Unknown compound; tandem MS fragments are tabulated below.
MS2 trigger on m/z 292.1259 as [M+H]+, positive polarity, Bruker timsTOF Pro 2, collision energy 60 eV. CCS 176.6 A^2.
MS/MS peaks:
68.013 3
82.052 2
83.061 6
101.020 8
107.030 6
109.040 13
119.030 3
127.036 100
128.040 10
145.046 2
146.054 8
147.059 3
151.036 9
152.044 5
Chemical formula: C15H15F2N3O
Report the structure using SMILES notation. Cc1[nH]ncc1C(=O)NC(c1cc(F)ccc1F)C1CC1
